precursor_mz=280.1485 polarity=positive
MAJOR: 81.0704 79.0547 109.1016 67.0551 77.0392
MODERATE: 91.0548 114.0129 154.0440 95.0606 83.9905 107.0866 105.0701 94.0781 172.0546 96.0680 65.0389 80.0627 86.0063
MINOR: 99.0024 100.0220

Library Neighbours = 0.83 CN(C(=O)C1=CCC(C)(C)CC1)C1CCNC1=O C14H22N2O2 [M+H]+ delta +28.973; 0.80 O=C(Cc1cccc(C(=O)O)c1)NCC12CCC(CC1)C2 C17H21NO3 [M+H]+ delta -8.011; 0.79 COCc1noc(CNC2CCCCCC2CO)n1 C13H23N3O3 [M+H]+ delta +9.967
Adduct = [M+H]+
Neutral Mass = 279.1405
Formula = C14H21N3OS
Fragments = 114.0129 C3H4N3S+, 109.1016 C8H13+, 81.0704 C6H9+, 79.0547 C6H7+, 67.0551 C5H7+
Smiles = S(CC12CCC(CC1)C2)c1nnc(CO)n1C1CC1
Instrument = Bruker timsTOF Pro 2
Collision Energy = 60 eV
Ccs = 170.3
